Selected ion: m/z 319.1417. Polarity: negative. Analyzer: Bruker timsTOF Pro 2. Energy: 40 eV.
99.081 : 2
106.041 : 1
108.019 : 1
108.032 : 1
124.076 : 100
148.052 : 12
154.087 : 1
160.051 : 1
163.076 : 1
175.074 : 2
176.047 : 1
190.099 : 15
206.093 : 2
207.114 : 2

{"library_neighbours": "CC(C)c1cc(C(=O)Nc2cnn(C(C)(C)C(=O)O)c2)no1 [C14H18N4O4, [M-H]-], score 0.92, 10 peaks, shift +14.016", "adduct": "[M-H]-", "formula": "C15H20N4O4", "rdbe": "8", "smiles": "CC(C)(C)c1cc(C(=O)Nc2cnn(C(C)(C)C(=O)O)c2)no1"}
